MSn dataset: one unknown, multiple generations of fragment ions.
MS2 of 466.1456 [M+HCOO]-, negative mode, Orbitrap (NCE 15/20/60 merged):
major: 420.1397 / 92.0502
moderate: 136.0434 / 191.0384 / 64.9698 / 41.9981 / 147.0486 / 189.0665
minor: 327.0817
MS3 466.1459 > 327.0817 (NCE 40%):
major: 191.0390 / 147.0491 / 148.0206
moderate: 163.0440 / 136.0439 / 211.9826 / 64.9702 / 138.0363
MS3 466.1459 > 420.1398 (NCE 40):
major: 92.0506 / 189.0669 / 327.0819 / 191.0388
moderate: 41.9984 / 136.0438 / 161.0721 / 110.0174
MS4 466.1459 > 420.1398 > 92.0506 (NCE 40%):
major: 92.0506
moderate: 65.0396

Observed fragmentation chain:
C21H25FN3O6S- -(C7H9NO2)-> C14H16FN2O4S-
C21H25FN3O6S- -(CH2O2)-> C20H23FN3O4S- -(C14H17FN2O4S)-> C6H6N-
Formula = C20H24FN3O4S
Smiles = CCN(CC)S(=O)(=O)c1cc(C(=O)NC(C)C(=O)Nc2ccccc2)ccc1F
